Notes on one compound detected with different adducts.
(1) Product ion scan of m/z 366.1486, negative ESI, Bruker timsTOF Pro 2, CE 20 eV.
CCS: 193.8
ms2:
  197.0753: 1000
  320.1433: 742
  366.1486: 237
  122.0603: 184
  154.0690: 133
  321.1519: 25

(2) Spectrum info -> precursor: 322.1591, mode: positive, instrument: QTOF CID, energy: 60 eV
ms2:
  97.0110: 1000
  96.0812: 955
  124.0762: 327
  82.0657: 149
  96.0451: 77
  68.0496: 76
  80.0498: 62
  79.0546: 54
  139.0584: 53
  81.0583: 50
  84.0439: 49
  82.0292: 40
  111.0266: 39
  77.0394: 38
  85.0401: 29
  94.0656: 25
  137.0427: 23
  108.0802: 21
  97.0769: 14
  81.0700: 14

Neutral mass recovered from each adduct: 321.1504 from 366.1486 as [M+HCOO]-, 321.1518 from 322.1591 as [M+H]+.
formula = C16H23N3O2S
fragments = from the [M+HCOO]- precursor, 320.1433 C16H22N3O2S-, 197.0753 C9H13N2OS-, 154.0690 C8H12NS-, 122.0603 C7H8NO-
smiles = N(CC(C)Cc1cccs1)C(=O)NC1CC(=O)N(C2CC2)C1
